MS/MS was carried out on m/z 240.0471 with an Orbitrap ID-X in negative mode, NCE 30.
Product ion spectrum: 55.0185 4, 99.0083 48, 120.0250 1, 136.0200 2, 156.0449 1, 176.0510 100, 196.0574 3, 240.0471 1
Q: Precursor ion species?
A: [M-H]-
Q: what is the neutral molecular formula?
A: C11H9F2NO3
Q: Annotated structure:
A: O=C(O)C1CC(=O)N(c2c(F)cccc2F)C1
